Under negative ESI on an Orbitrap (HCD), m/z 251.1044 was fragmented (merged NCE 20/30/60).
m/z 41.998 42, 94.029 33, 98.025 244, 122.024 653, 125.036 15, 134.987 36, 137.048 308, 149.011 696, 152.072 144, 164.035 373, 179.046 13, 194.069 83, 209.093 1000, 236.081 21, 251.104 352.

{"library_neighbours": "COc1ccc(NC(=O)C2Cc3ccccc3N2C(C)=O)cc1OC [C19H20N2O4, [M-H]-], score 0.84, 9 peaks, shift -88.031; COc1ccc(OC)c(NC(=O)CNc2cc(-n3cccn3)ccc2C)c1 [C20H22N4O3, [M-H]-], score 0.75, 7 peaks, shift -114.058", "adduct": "[M-H]-", "formula": "C12H16N2O4", "fragments": "209.093 C10H13N2O3-, 164.035 C8H6NO3-, 152.072 C8H10NO2-, 137.048 C7H7NO2-, 98.025 C4H4NO2-", "diagnostic_ions": "41.998 = cyanate", "groups": "amide, methoxy, benzene ring", "smiles": "COc1ccc(OC)c(NC(=O)CNC(C)=O)c1"}
